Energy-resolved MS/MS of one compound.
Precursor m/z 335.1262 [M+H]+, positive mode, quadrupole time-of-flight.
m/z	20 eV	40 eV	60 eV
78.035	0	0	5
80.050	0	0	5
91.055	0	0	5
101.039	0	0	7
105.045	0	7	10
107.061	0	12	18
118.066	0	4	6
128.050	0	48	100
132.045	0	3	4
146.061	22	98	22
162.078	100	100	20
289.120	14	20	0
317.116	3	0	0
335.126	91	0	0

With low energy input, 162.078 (C7H8N5+) is the prominent product ion; with high energy input, 128.050 (C9H6N+) is.
FRAGMENTS: 289.120 C16H13N6+; 162.078 C7H8N5+; 146.061 C9H8NO+; 128.050 C9H6N+
FORMULA: C17H14N6O2
SMILES: C1(=O)CC(C(=O)Nc2nnc(-c3ccccn3)[nH]2)c2ccccc2N1
NAME: 2-oxo-N-[5-(pyridin-2-yl)-4H-1,2,4-triazol-3-yl]-1,2,3,4-tetrahydroquinoline-4-carboxamide
